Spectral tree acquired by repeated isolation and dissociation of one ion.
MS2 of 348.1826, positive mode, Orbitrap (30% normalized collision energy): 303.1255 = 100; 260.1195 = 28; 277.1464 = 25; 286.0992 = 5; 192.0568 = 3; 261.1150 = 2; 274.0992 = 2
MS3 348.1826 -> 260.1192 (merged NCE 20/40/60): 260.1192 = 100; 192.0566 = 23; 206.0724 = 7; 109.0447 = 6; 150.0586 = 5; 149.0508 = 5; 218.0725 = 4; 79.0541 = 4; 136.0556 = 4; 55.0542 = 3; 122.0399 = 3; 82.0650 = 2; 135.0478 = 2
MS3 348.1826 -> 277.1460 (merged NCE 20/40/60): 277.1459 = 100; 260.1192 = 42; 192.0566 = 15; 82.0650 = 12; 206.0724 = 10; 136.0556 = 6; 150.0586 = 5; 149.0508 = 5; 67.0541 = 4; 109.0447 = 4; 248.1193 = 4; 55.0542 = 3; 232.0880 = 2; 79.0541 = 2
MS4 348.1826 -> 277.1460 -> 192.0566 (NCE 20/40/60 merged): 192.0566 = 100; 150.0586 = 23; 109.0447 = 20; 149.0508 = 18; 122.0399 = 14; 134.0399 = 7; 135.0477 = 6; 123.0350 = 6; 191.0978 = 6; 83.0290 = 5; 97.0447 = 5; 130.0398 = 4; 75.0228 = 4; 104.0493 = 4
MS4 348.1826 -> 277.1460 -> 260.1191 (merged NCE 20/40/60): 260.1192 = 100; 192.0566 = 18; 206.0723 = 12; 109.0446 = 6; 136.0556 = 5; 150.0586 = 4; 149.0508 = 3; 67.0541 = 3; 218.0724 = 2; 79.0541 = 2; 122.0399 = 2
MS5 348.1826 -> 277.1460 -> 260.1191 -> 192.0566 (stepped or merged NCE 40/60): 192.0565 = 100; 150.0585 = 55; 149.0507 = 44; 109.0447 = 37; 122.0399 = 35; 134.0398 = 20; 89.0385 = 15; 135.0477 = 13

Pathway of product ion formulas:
C17H23FN5O2+ -(C3H8N2O)-> C14H15FN3O+
C17H23FN5O2+ -(C3H5NO)-> C14H18FN4O+ -(C5H11N)-> C9H7FN3O+
C17H23FN5O2+ -(C3H5NO)-> C14H18FN4O+ -(H3N)-> C14H15FN3O+ -(C5H8)-> C9H7FN3O+
1. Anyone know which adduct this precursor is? [M+H]+
2. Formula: C17H22FN5O2
3. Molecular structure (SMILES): CCNC(=O)N1CCC(Cc2n[nH]c(=O)n2-c2ccccc2F)CC1
